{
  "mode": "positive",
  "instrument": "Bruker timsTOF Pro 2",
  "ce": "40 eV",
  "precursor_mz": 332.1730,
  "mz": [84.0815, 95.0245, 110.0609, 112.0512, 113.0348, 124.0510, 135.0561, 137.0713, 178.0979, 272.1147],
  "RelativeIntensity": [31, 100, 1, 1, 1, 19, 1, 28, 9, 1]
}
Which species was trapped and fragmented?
[M+H]+
Q: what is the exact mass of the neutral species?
331.1644
Best-matching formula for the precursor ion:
C16H22N5O3+
Write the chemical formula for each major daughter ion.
178.0979 C9H12N3O+, 137.0713 C7H9N2O+, 124.0510 C5H6N3O+, 95.0245 C4H3N2O+, 84.0815 C5H10N+
What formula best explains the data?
C16H21N5O3
In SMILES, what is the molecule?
CCCn1nccc1C(=O)N1CCC(n2cc(C(=O)O)cn2)CC1
What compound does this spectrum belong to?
1-[1-(1-propyl-1H-pyrazole-5-carbonyl)piperidin-4-yl]-1H-pyrazole-4-carboxylic acid
